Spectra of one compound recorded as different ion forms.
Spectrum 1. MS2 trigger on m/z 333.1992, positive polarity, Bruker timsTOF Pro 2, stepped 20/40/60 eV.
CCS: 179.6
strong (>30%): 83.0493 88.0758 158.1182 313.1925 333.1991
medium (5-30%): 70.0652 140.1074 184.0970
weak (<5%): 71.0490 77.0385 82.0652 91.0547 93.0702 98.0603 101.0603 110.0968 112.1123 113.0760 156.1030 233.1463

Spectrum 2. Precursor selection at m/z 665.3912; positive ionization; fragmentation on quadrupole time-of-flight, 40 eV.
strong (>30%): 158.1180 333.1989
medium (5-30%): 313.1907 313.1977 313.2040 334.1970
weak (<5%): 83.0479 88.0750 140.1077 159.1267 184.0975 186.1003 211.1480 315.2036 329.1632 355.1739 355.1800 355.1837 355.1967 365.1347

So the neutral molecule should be 332.1919 from 333.1992 as [M+H]+; 332.1920 from 665.3912 as [2M+H]+.
1. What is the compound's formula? C16H26F2N2O3
2. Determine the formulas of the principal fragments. from the [2M+H]+ precursor, 333.1989 C16H27F2N2O3+, 158.1180 C8H16NO2+, 88.0750 C4H10NO+, 83.0479 C5H7O+
3. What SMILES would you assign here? CC1CN(C(=O)NCC2CCC(F)(F)CC2)CC2(CCOC2)O1
